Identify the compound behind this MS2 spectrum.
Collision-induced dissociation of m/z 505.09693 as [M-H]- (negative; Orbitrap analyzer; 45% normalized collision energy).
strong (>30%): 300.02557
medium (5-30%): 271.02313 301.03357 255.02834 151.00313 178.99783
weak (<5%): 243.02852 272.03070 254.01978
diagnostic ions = 151.00313 = flavonoid A-ring RDA ion (1,3A-)
formula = C23H22O13
np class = Shikimates and Phenylpropanoids; Flavonoids
groups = ester, phenol, alcohol, glycoside, benzene ring
smiles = CC(=O)OCC1OC(Oc2c(-c3ccc(O)c(O)c3)oc3cc(O)cc(O)c3c2=O)C(O)C(O)C1O
reported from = Morus alba, Consolida oliveriana and others
